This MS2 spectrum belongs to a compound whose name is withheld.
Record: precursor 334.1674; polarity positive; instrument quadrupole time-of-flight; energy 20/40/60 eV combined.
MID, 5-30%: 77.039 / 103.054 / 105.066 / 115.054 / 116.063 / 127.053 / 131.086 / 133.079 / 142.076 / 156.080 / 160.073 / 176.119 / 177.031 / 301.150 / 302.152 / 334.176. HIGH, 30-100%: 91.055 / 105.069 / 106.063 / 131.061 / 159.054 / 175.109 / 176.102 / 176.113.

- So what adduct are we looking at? [M+H]+
- What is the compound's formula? C19H19N5O
- Notes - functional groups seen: amide, benzene ring
- Structure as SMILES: c1cccc(C2CC2CNC(=O)Cc2ccc(-n3cnnn3)cc2)c1
